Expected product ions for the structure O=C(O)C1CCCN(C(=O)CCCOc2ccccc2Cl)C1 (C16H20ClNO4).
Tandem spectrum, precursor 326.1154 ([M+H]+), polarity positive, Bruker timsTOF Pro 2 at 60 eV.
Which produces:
82.066:75 84.082:999 94.066:36 95.050:52 112.077:261 128.071:175 130.087:50 198.114:165
Ion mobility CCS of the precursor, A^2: 172.5
